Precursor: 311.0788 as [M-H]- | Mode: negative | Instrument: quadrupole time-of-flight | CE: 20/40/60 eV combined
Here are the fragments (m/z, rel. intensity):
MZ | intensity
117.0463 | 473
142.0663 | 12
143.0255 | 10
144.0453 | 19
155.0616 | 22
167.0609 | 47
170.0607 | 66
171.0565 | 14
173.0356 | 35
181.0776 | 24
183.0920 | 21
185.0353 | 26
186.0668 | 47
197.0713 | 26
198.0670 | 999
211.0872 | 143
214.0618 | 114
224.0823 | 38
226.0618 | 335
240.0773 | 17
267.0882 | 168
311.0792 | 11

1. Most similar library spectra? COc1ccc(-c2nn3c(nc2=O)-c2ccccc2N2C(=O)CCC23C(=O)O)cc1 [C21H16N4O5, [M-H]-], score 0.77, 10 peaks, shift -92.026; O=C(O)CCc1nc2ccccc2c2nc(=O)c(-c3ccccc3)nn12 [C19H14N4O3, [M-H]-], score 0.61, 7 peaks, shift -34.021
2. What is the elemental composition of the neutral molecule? C15H12N4O4
3. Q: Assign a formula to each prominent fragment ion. 267.0882 C14H11N4O2-; 226.0618 C12H8N3O2-; 198.0670 C11H8N3O-
4. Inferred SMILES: Cc1nn2c(nc1=O)-c1ccccc1N1C(=O)CCC12C(=O)O
